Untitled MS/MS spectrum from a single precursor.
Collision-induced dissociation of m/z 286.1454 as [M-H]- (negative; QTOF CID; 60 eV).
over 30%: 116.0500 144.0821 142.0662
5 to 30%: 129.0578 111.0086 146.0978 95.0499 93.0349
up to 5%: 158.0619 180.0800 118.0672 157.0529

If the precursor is [M-H]-, then M = 286.1454 + 1.0073 = 287.1527 Da.
10 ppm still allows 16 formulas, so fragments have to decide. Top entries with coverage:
C17H21NO3 +1.9 ppm, 100%
C15H18FN5 -6.8 ppm, 89%
C10H18FN7O2 +7.2 ppm, 86%
Checked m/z 111.0086 again - fits C5H3O3- under C17H21NO3, nothing fits under C15H18FN5.
Top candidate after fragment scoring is C17H21NO3 at +1.9 ppm with RDBE 8.
Subformula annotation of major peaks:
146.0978 C10H12N-, loss of C7H8O3
144.0821 C10H10N-, loss of C7H10O3
142.0662 C10H8N-, loss of C7H12O3
116.0500 C8H6N-, loss of C9H14O3
111.0086 C5H3O3-, loss of C12H17N
Give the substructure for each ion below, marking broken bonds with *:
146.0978 *N1CCCCc2ccccc21
144.0821 *N1CCCCc2ccccc21
Answer: 1-[2-oxo-2-(2,3,4,5-tetrahydro-1H-1-benzazepin-1-yl)ethyl]cyclobutane-1-carboxylic acid; C17H21NO3; O=C(CC1(C(=O)O)CCC1)N1CCCCc2ccccc21
